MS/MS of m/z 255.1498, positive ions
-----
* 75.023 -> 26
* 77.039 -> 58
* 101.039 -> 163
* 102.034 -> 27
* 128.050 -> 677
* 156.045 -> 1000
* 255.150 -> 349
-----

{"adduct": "[M+H]+", "formula": "C16H18N2O", "fragments": "156.045 C10H6NO+; 128.050 C9H6N+; 77.039 C6H5+", "diagnostic_ions": "77.039 = phenyl", "smiles": "CC1CCN(C(=O)c2cccc3cccnc23)CC1", "name": "8-(4-methylpiperidine-1-carbonyl)quinoline", "instrument": "Bruker timsTOF Pro 2", "collision_energy": "20/40/60 eV combined", "ccs": "157.7"}
